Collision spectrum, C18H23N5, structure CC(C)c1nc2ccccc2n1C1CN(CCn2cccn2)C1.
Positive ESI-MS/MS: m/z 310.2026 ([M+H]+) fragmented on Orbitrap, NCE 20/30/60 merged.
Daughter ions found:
54.0335 42
80.0491 3
82.0648 100
95.0600 6
117.0693 3
150.1023 48
214.1593 4
310.2023 23
